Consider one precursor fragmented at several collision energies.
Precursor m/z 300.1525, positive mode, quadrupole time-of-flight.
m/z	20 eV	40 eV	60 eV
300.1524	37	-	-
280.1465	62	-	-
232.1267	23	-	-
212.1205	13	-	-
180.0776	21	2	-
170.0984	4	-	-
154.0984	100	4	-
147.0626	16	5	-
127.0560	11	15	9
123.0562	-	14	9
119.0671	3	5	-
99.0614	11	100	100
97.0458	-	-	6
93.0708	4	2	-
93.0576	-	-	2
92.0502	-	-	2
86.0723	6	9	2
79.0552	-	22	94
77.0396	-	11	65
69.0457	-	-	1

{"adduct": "[M+H]+", "fragments": "280.1465 C14H19FN3O2+; 232.1267 C10H16F2N3O+; 180.0776 C8H10N3O2+; 147.0626 C7H9F2O+; 99.0614 C6H8F+", "formula": "C14H19F2N3O2", "smiles": "CN(Cc1noc(C2CC2)n1)C(=O)C1CCCCC1(F)F"}
